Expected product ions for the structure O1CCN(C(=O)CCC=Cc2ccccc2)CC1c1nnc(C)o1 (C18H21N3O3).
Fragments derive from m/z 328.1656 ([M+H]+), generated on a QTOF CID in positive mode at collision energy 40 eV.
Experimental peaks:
72.044 112 C3H6NO+
85.040 165 C3H5N2O+
86.060 560 C4H8NO+
91.055 126 C7H7+
99.055 95 C4H7N2O+
111.056 42 C5H7N2O+
115.054 161 C9H7+
117.070 940 C9H9+
128.082 158 C5H10N3O+
129.067 51 C5H9N2O2+
131.086 125 C10H11+
141.066 392 C6H9N2O2+
170.093 999 C7H12N3O2+
